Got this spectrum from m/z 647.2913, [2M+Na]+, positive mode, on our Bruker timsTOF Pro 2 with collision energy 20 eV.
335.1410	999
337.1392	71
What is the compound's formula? C15H24N2O3S. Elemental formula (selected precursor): C30H48N4NaO6S2+.
